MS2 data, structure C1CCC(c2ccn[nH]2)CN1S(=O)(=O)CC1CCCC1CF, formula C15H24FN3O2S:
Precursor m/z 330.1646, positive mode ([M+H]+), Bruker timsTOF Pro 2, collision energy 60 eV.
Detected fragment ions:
• m/z: 70.067 | I: 0.098
• m/z: 77.040 | I: 0.135
• m/z: 81.046 | I: 0.956
• m/z: 83.062 | I: 0.315
• m/z: 91.055 | I: 0.159
• m/z: 93.071 | I: 0.238
• m/z: 95.062 | I: 0.146
• m/z: 95.087 | I: 1.000
• m/z: 107.061 | I: 0.173
• m/z: 119.061 | I: 0.551
• m/z: 120.069 | I: 0.252
• m/z: 121.077 | I: 0.198
• m/z: 122.072 | I: 0.102
• m/z: 123.093 | I: 0.415
• m/z: 131.061 | I: 0.219
• m/z: 133.077 | I: 0.129
• m/z: 135.093 | I: 0.217
• m/z: 146.072 | I: 0.237
• m/z: 150.104 | I: 0.577
• m/z: 152.119 | I: 0.233
